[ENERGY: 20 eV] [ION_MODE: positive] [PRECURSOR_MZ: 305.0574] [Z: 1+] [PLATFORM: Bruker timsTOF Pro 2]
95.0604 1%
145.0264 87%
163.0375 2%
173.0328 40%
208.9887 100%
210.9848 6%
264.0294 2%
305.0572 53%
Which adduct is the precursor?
[M+H-CH3OH]+
Interpreted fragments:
208.9887 C7H4F3O2S+; 145.0264 C7H4F3+
What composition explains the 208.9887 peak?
C7H4F3O2S+
Assign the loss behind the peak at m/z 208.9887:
C5H8N2
Give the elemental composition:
C13H15F3N2O3S
List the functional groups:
methoxy; nitrile; sulfonamide; benzene ring; trifluoromethyl
Structure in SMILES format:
C(COC)N(CCC#N)S(=O)(=O)c1ccc(C(F)(F)F)cc1
Identify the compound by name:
N-(2-cyanoethyl)-N-(2-methoxyethyl)-4-(trifluoromethyl)benzene-1-sulfonamide
